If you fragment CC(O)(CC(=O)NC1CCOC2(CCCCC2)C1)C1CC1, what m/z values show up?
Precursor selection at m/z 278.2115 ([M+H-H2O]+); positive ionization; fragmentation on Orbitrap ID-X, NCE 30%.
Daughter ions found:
55.0542|43% [C4H7+]
67.0542|40% [C5H7+]
74.0600|66% [C3H8NO+]
83.0855|55% [C6H11+]
84.0808|52% [C5H10N+]
93.0699|37% [C7H9+]
107.0855|41% [C8H11+]
126.0913|64% [C7H12NO+]
135.1169|100% [C10H15+]
153.1274|47% [C10H17O+]
182.1178|39% [C10H16NO2+]
196.1334|86% [C11H18NO2+]
